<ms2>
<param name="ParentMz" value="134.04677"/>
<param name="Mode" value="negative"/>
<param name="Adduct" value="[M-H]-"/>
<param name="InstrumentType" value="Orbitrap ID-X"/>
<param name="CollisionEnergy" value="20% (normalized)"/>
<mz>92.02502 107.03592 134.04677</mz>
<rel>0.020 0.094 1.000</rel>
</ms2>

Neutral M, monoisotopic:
135.0545
Which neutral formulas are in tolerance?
C5H5N5 (-3.3 ppm)
Composition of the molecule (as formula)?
C5H5N5
What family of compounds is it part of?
Purines and purine derivatives
Biosynthetic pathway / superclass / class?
Alkaloids > Pseudoalkaloids
Which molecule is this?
adenine
Suggested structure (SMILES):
Nc1ncnc2nc[nH]c12
